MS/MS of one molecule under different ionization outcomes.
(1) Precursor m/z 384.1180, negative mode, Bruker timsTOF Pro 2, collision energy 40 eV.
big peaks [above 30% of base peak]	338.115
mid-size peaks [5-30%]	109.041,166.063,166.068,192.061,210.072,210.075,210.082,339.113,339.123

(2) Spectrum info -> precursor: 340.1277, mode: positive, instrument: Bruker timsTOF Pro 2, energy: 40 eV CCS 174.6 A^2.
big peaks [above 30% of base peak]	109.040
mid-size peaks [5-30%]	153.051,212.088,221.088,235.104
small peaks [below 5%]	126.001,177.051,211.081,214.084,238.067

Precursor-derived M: 339.1198 from 384.1180 as [M+HCOO]-; 339.1204 from 340.1277 as [M+H]+.
Assigned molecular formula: C16H16F3N3O2
Which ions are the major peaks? from the [M+HCOO]- precursor, 339.123 C16H16F3N3O2-; 338.115 C16H15F3N3O2-; 109.041 C5H5N2O-
Top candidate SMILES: C1(c2cccc(C(F)(F)F)c2)CC(O)CN1C(=O)c1cn[nH]c1C
